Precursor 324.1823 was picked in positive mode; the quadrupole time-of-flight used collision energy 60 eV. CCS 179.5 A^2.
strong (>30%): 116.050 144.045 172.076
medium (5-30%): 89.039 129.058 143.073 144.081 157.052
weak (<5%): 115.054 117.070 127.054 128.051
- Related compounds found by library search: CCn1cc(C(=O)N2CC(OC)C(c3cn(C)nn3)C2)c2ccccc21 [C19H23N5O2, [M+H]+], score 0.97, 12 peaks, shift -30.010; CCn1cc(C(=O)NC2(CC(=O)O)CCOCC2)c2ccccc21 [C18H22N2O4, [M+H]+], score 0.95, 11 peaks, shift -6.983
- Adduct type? [M+H]+
- What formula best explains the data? C18H21N5O
- Proposed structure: c1cccc2c(C(=O)N3CCCC3Cn3cncn3)cn(CC)c12
